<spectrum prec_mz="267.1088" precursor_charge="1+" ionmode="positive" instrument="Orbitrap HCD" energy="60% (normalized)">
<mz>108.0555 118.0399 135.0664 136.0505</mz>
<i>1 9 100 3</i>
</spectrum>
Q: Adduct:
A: [M+H]+
Q: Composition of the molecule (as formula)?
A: C11H14N4O4
Q: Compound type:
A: Pyrrolopyrimidine nucleosides and nucleotides
Q: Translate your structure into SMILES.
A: c12ccn(C3OC(CO)C(O)C3O)c1ncnc2N
Q: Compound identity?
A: tubercidin
Q: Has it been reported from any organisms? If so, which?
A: Streptomyces tubercidicus, Plectonema radiosum, Hassallia byssoidea, Streptomyces sparsogenes
